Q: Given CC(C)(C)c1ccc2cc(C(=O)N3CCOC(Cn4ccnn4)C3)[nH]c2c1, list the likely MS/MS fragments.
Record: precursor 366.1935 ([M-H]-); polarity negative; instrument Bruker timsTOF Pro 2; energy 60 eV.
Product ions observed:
strong (>30%): 156.082 [C11H10N-] 157.090 [C11H11N-] 172.114 [C12H14N-]
medium (5-30%): 171.105 [C12H13N-] 221.108 [C15H13N2-]
weak (<5%): 68.025 [C2H2N3-] 237.140 [C16H17N2-]
